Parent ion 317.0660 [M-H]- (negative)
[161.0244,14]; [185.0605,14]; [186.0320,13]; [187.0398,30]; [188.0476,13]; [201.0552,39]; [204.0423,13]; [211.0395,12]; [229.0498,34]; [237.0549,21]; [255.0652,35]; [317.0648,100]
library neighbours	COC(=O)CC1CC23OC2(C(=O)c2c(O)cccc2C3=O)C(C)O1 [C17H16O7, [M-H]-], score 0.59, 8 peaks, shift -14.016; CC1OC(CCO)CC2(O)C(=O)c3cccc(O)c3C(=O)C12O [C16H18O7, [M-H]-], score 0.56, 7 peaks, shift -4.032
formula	C16H14O7
fragments	255.0652 C15H11O4-, 237.0549 C15H9O3-, 229.0498 C13H9O4-, 201.0552 C12H9O3-, 188.0476 C11H8O3-, 187.0398 C11H7O3-, 185.0605 C12H9O2-, 161.0244 C9H5O3-
class	Naphthopyrans / Naphthopyranones
np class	Polyketides > Naphthalenes > Naphthoquinones
smiles	CC1OC(CC(=O)O)CC23OC12C(=O)c1c(O)cccc1C3=O
name	Nanaomycin E
main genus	Streptomyces
instrument	Orbitrap ID-X
collision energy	merged NCE 20/30/60
